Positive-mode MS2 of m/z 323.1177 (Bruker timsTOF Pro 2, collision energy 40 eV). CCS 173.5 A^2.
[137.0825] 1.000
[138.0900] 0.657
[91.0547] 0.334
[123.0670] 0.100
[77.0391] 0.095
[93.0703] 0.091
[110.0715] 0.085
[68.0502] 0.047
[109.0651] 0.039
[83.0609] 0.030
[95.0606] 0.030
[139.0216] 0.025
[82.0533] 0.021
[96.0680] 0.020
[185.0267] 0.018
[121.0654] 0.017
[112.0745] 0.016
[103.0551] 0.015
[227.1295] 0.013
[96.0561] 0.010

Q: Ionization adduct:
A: [M+H]+
Q: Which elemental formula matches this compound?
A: C14H18N4O3S
Q: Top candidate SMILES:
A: COc1ccc(C)cc1S(=O)(=O)Nc1nc(C2CC2)nn1C
